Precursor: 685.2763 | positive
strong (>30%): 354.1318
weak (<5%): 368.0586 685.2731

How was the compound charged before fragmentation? [2M+Na]+
Monoisotopic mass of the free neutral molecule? 331.1433
Elemental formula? C19H17N5O
Instrument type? Bruker timsTOF Pro 2
Which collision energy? 20/40/60 eV combined
Collision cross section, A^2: 258.9
